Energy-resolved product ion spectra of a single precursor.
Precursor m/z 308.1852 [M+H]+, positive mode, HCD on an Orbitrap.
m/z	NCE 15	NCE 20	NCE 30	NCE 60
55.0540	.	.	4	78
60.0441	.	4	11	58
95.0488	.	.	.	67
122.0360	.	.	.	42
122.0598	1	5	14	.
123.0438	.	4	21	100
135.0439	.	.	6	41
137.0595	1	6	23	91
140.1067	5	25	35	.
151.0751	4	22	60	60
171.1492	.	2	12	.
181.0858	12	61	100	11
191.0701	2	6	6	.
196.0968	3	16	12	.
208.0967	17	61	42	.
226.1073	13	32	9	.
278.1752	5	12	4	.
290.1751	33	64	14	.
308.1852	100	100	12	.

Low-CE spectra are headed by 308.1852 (C17H26NO4+); high-CE spectra are headed by 123.0438 (C7H7O2+).
Question: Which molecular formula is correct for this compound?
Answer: C17H25NO4
Question: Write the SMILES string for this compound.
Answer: CCOc1cc(CO)ccc1OCC(=O)NC1CCCCC1
